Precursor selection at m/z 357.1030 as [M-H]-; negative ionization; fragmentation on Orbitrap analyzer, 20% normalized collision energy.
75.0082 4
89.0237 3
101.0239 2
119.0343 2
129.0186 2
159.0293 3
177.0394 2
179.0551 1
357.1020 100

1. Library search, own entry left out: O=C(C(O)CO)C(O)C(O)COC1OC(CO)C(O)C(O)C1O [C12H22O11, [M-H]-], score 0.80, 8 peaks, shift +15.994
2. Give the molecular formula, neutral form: C12H22O12
3. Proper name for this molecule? Lactobionic acid
4. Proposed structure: O=C(O)C(O)C(O)C(OC1OC(CO)C(O)C(O)C1O)C(O)CO
